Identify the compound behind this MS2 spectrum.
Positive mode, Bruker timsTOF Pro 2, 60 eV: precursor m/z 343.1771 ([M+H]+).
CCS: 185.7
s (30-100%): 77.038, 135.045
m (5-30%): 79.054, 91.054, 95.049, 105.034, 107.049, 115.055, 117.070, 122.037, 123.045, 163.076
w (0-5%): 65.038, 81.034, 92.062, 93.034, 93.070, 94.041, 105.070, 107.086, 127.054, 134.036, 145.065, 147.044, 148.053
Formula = C18H22N4O3
Name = 4-[(3,4-dihydro-2H-1,5-benzodioxepin-6-yl)methyl]-1-(1-methyl-1H-pyrazol-4-yl)piperazin-2-one
Smiles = Cn1cc(N2CCN(Cc3cccc4c3OCCCO4)CC2=O)cn1
